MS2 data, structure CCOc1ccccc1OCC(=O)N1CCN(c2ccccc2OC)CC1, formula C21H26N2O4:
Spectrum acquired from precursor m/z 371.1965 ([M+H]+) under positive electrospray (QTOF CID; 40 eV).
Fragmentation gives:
[95.0494 = 12, 120.0444 = 10, 121.0524 = 15, 123.0443 = 13, 134.0604 = 63, 136.0761 = 100, 148.0748 = 9, 149.0839 = 46, 150.0914 = 48, 151.0758 = 13, 162.0918 = 29, 176.0708 = 12, 190.1104 = 24, 191.1168 = 14, 193.1339 = 20]
CCS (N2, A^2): 186.4
